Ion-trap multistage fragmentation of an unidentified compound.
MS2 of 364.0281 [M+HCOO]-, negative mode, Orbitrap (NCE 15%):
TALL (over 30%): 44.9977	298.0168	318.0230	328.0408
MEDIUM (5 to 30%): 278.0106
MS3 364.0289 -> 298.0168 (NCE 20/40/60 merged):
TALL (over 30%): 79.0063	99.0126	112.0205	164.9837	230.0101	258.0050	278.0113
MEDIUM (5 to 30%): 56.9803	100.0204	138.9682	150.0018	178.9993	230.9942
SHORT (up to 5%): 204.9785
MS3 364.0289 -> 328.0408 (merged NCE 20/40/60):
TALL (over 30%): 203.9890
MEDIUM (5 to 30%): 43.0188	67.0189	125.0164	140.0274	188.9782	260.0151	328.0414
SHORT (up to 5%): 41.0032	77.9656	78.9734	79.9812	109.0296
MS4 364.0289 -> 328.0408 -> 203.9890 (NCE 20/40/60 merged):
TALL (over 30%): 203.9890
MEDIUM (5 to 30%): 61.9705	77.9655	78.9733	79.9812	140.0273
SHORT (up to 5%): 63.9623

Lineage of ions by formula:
C14H13F3NO3S2- -(CH3FO2)-> C13H10F2NOS2-
Question: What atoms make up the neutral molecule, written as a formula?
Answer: C13H12F3NOS2
Question: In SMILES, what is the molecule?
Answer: O=C(CCC(F)(F)F)NCc1cc(-c2ccsc2)cs1
Question: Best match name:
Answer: N-({[3,3'-bithiophene]-5-yl}methyl)-4,4,4-trifluorobutanamide
